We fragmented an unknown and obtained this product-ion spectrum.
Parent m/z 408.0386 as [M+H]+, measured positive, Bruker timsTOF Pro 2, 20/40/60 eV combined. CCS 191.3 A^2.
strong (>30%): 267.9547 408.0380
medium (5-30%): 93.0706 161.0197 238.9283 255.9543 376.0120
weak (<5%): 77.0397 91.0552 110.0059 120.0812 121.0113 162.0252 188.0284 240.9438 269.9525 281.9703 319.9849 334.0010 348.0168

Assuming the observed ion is [M+H]+, M is 408.0386 - 1.0073 = 407.0313 Da.
The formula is C17H18BrN3O2S (+2.5 ppm, RDBE 10).
Working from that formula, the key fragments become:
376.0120 C16H15BrN3OS+, loss of methanol (CH4O)
267.9547 C9H7BrN3S+, loss of C8H12O2
255.9543 C8H7BrN3S+, loss of C9H12O2
238.9283 C8H4BrN2S+, loss of C9H15NO2
93.0706 C7H9+, loss of C10H10BrN3O2S
Assigned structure C1CC2(CCN1c1ccc(-c3ccc(Br)s3)nn1)CC2C(=O)OC; molecular formula C17H18BrN3O2S.
